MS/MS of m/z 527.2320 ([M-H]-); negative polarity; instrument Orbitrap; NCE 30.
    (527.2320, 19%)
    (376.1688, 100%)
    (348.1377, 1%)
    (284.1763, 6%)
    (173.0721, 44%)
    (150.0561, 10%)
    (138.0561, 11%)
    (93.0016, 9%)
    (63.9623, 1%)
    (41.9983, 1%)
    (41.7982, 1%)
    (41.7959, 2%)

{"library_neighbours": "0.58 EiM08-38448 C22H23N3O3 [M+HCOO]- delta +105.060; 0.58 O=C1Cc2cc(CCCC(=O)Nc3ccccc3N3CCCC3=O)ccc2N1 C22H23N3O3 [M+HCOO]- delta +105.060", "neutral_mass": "528.2406", "formula": "C27H36N4O5S", "fragments": "376.1688 C19H26N3O3S-, 173.0721 C10H9N2O-, 138.0561 C7H8NO2-", "smiles": "c1cccc2c1c(C(=O)NCc1c(OC)cc(C)[nH]c1=O)c(C)n2C(C)C1CCN(S(=O)(=O)CC)CC1"}
